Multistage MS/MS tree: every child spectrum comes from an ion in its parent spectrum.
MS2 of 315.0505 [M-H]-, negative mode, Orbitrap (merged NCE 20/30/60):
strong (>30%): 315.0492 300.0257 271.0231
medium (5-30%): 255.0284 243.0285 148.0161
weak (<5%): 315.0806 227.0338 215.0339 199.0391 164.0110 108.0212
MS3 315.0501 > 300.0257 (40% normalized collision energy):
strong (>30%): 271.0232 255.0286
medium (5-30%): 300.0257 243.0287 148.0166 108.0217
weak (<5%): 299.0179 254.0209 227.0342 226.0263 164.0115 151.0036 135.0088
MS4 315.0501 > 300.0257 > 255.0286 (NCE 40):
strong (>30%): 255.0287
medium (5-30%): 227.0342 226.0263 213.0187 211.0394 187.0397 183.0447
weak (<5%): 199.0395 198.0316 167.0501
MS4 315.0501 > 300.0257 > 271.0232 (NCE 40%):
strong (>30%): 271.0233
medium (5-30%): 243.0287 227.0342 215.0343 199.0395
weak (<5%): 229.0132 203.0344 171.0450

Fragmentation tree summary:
C16H11O7- -(CH3)-> C15H8O7- -(CHO2)-> C14H7O5-
C16H11O7- -(CH3)-> C15H8O7- -(CHO)-> C14H7O6-
Formula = C16H12O7
Name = 3-O-Methylquercetin
Smiles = COc1c(-c2ccc(O)c(O)c2)oc2cc(O)cc(O)c2c1=O
Reported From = Cistus laurifolius, Vitex polygama, Vellozia streptophylla, Solanum incanum and others
